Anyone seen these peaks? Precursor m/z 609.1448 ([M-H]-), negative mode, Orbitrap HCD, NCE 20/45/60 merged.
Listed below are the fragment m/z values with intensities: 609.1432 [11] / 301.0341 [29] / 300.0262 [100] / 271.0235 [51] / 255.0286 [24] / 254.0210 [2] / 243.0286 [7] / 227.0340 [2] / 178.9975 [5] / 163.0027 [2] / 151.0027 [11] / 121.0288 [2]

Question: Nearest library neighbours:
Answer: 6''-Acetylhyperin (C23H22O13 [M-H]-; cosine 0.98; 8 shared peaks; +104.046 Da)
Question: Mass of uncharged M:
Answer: 610.1534
Question: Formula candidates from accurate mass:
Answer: C27H30O16 (-2.1 ppm), C19H29Cl2F5N10OS (-3.8 ppm), C17H32F5N4O10PS (+3.9 ppm); 504 CHNOPSFCl formulas within 5 ppm
Question: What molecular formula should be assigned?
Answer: C27H30O16
Question: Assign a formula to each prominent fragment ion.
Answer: 301.0341 C15H9O7-; 300.0262 C15H8O7-; 271.0235 C14H7O6-; 255.0286 C14H7O5-; 151.0027 C7H3O4-
Question: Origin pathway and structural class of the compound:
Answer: Shikimates and Phenylpropanoids; Flavonoids; Flavonols
Question: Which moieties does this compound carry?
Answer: phenol, alcohol, glycoside, benzene ring
Question: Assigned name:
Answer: RUTIN
Question: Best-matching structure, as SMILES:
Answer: CC1OC(OCC2OC(Oc3c(-c4ccc(O)c(O)c4)oc4cc(O)cc(O)c4c3=O)C(O)C(O)C2O)C(O)C(O)C1O
Question: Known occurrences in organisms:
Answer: Hypericum perforatum, Styphnolobium japonicum and others
